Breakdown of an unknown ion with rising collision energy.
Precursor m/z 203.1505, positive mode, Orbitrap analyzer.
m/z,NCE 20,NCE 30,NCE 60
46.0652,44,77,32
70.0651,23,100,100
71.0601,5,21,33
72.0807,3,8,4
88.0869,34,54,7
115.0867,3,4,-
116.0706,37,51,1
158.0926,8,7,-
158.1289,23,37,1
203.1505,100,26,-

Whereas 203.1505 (C8H19N4O2+) is the most intense fragment under gentle conditions, 70.0651 (C4H8N+) prevails under harsh ones.
Question: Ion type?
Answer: [M+H]+
Question: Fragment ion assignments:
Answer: 158.1289 C7H16N3O+; 116.0706 C5H10NO2+; 88.0869 C3H10N3+; 71.0601 C3H7N2+; 70.0651 C4H8N+; 46.0652 C2H8N+
Question: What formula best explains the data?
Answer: C8H18N4O2
Question: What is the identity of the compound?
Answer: (2S)-2-amino-5-[(N,N-dimethylcarbamimidoyl)amino]pentanoic acid
Question: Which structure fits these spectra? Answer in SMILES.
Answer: C(=O)(O)C(N)CCCN=C(N)N(C)C
Question: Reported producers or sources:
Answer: Vicia faba, Caenorhabditis elegans
